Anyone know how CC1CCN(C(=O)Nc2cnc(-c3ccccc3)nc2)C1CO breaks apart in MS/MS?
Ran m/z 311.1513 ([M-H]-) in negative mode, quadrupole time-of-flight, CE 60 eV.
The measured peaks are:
116.051[5]; 143.062[100]; 170.073[90] <C10H8N3->; 196.054[3]
Collision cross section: 180.2
